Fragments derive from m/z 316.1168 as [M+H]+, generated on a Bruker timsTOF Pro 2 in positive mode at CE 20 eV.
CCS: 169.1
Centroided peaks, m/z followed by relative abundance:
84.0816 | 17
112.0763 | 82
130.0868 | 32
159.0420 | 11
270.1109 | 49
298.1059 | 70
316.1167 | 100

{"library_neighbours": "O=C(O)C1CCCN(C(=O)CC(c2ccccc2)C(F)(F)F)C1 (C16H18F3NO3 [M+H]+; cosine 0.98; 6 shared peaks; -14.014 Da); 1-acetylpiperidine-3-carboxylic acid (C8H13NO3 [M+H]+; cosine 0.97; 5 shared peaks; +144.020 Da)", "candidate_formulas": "C12H18ClN5O3 (-0.9 ppm), C15H16F3NO3 (+4.1 ppm), C10H17N7O3S (-5.8 ppm), C12H18ClF4N3 (-9.6 ppm); 47 CHNOPSFCl formulas within 10 ppm", "formula": "C15H16F3NO3", "fragments": "298.1059 C15H15F3NO2+; 270.1109 C14H15F3NO+; 130.0868 C6H12NO2+; 112.0763 C6H10NO+; 84.0816 C5H10N+", "diagnostic_ions": "84.0816 = tetrahydropyridinium (piperidine type)", "groups": "carboxylic acid, amide, benzene ring, piperidine, trifluoromethyl", "name": "1-{2-[4-(trifluoromethyl)phenyl]acetyl}piperidine-3-carboxylic acid", "smiles": "O=C(O)C1CCCN(C(=O)Cc2ccc(C(F)(F)F)cc2)C1"}
